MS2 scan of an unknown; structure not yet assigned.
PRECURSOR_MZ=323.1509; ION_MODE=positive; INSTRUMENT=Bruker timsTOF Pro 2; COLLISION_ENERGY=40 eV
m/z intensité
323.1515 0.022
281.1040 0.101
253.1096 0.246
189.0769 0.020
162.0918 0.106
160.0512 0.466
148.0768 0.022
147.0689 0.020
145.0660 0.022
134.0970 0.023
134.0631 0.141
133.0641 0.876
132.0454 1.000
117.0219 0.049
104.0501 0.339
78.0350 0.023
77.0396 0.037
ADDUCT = [M+H]+
FRAGMENTS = 281.1040 C15H13N4O2+; 253.1096 C14H13N4O+; 162.0918 C10H12NO+; 160.0512 C8H6N3O+; 133.0641 C9H9O+; 132.0454 C8H6NO+; 104.0501 C7H6N+; 77.0396 C6H5+
DIAGNOSTIC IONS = 77.0396 = phenyl
FORMULA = C18H18N4O2
SMILES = Cc1ccc2c(c1)OC(C)CN2C(=O)c1ccc2c(c1)nnn2C
NAME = 2,7-dimethyl-4-(1-methyl-1H-1,2,3-benzotriazole-5-carbonyl)-3,4-dihydro-2H-1,4-benzoxazine
